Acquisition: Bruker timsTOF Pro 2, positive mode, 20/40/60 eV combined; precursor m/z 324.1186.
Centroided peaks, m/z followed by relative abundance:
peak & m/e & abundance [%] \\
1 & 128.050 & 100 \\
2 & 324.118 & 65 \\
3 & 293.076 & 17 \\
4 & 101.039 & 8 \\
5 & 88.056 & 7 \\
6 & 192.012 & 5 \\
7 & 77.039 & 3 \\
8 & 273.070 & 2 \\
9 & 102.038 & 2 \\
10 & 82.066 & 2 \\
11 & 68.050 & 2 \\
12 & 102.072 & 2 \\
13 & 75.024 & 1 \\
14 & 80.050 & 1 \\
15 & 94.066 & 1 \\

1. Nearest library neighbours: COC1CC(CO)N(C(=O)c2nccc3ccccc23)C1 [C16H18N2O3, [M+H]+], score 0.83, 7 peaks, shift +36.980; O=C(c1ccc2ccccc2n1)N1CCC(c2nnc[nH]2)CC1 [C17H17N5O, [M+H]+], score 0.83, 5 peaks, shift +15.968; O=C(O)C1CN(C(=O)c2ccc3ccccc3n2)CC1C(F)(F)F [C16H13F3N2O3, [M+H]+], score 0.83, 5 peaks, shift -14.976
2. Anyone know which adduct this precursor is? [M+H]+
3. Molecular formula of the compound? C15H18FN3O2S
4. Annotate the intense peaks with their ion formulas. 293.076 C14H14FN2O2S+; 192.012 C9H6NO2S+; 128.050 C9H6N+; 88.056 C4H7FN+
5. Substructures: secondary amine; sulfonamide; benzene ring; pyridine; pyrrolidine
6. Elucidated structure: CNCC1CC(F)CN1S(=O)(=O)c1cccc2ncccc12
